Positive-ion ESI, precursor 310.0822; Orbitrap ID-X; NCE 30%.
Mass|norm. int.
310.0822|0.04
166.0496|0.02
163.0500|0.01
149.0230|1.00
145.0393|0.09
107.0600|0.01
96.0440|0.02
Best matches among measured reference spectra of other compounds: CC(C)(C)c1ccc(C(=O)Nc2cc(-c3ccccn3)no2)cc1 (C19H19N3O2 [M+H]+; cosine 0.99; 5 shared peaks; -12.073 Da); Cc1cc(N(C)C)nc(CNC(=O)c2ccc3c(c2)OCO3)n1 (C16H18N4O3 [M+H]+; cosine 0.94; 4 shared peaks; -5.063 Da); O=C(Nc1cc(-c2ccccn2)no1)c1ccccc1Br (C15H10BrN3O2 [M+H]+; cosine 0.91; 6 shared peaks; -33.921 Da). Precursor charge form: [M+H]+. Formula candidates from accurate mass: C16H11N3O4 (-0.1 ppm), C9H16F4NO4P (-1.2 ppm), C9H17ClN5O3P (-2.7 ppm); 28 CHNOPSFCl formulas within 5 ppm. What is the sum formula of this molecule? C16H11N3O4. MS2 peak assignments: 149.0230 C8H5O3+, 145.0393 C8H5N2O+. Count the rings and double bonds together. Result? 13. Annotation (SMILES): O=C(Nc1cc(-c2ccccn2)no1)c1ccc2c(c1)OCO2. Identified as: N-[3-(PYRIDIN-2-YL)-1,2-OXAZOL-5-YL]-2H-1,3-BENZODIOXOLE-5-CARBOXAMIDE.
